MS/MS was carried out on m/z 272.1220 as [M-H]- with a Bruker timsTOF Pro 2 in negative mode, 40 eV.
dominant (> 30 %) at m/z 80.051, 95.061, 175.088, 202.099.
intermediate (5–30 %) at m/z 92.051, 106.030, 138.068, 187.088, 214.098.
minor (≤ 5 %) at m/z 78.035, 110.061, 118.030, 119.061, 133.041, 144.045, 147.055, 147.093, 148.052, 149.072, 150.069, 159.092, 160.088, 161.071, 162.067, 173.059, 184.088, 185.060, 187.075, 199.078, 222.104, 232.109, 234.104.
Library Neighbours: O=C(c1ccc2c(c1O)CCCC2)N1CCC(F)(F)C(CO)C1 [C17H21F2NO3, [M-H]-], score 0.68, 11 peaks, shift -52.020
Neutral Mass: 273.1289
Formula: C12H17F2N3O2
Precursor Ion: C12H16F2N3O2-
Fragments: 202.099 C11H12N3O-, 95.061 C5H7N2-, 80.051 C5H6N-
Smiles: CCc1cc(C(=O)N2CCC(F)(F)C(CO)C2)[nH]n1
